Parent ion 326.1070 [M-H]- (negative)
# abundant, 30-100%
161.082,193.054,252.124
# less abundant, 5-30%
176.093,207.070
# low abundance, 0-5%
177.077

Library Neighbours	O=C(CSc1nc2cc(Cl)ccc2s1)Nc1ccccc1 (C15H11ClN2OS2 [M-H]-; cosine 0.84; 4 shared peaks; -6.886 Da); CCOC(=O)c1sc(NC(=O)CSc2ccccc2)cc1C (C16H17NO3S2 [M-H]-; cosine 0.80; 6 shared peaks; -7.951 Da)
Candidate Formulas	C15H21NO5S (+0.7 ppm), C8H18F5N5OS (-2.9 ppm), C16H17N5OS (-3.4 ppm), C9H22N5O4PS (+3.9 ppm); 24 CHNOPSFCl formulas within 5 ppm
Formula	C16H17N5OS
Fragments	207.070 C9H11N4S-, 193.054 C8H9N4S-, 161.082 C8H9N4-
Smiles	CC(C)c1nnc2ccc(SCC(=O)Nc3ccccc3)nn12
Instrument	Orbitrap ID-X
Collision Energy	30% (normalized)
